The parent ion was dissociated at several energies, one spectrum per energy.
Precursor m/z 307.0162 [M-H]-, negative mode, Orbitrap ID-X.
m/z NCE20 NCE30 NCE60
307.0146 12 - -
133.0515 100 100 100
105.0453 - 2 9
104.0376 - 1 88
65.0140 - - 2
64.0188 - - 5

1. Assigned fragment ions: 133.0515 C6H5N4-
2. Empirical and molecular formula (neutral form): C13H10Cl2N4O
3. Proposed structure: Oc1c(Cl)cc(Cl)cc1CNc1ccc2n[nH]nc2c1
